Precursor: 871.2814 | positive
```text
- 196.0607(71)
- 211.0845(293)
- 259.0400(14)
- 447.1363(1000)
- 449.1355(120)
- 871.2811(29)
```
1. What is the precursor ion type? [2M+Na]+
2. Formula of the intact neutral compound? C23H24N2O4S
3. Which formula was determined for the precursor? C46H48N4NaO8S2+
4. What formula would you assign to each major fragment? 211.0845 C11H12N2NaO+
5. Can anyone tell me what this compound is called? N-{1-[(4-ethoxynaphthalen-1-yl)sulfonyl]-1,2,3,4-tetrahydroquinolin-8-yl}acetamide
6. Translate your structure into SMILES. CCOc1ccc(S(=O)(=O)N2CCCc3cccc(NC(C)=O)c32)c2ccccc12
7. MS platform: Bruker timsTOF Pro 2
8. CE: stepped 20/40/60 eV
9. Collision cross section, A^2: 278.0
